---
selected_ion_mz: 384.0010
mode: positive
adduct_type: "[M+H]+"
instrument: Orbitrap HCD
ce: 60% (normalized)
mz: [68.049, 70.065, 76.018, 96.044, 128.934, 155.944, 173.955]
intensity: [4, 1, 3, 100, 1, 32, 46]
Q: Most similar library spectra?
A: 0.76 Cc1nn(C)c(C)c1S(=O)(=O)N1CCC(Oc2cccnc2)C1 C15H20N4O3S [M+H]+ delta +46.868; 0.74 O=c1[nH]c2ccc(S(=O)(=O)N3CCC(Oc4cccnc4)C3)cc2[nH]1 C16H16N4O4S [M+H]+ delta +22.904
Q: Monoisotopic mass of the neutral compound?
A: 382.9939
Q: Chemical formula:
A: C14H14BrN3O3S
Q: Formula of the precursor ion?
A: C14H15BrN3O3S+
Q: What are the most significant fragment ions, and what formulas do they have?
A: 155.944 C5H3BrN+; 96.044 C5H6NO+; 76.018 C5H2N+; 68.049 C4H6N+
Q: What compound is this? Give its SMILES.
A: O=S(=O)(c1cncc(Br)c1)N1CCC(Oc2ccncc2)C1
